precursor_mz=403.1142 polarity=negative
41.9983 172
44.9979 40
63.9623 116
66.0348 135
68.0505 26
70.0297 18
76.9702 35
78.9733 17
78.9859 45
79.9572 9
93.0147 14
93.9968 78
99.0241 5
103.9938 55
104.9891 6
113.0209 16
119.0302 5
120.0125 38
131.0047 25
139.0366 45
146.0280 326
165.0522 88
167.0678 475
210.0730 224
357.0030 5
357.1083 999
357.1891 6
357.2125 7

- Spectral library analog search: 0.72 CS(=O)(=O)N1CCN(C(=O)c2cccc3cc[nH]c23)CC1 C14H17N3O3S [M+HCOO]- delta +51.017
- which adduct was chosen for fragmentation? [M+HCOO]-
- Exact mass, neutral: 358.1163
- Provide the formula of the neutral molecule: C16H20F2N2O3S
- Determine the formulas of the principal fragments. 357.1083 C16H19F2N2O3S-, 210.0730 C11H10F2NO-, 167.0678 C10H9F2-, 165.0522 C10H7F2-, 146.0280 C5H8NO2S-, 66.0348 C4H4N-, 63.9623 O2S-, 41.9983 CNO-
- Structure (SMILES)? C1C(NC(=O)C2CC2(C)c2ccc(F)c(F)c2)CC1NS(C)(=O)=O
- Instrument: Orbitrap ID-X, MSn scans merged into one pseudo-MS2
- CE: merged NCE 15/20/40/60
